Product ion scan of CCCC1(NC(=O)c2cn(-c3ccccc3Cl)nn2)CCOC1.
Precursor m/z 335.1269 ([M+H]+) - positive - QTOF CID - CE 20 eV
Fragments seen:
Strong (> 30 %):
335.128 [C16H20ClN4O2+]; 223.039 [C9H8ClN4O+]; 178.006; 152.027; 113.097 [C7H13O+]
Medium (5–30 %):
307.121; 195.033; 117.058; 95.086 [C7H11+]
Weak (≤ 5 %):
177.022; 167.037; 130.123 [C7H16NO+]; 83.086 [C6H11+]
CCS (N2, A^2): 179.0
